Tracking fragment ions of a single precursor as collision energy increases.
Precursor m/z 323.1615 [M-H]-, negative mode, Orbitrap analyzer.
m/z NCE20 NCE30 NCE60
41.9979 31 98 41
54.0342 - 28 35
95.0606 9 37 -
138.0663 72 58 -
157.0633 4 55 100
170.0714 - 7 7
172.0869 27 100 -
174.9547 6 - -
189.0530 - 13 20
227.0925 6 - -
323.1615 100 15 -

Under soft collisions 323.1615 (C17H19N6O-) leads; under hard collisions 157.0633 (C9H7N3-) leads.
What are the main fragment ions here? 172.0869 C10H10N3-, 157.0633 C9H7N3-, 138.0663 C6H8N3O-, 95.0606 C5H7N2-, 54.0342 C3H4N-, 41.9979 CNO-
Anyone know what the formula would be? C17H20N6O
Give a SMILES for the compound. Cc1cc(C(=O)NCCc2nnc(-c3ccccc3)n2C)n(C)n1
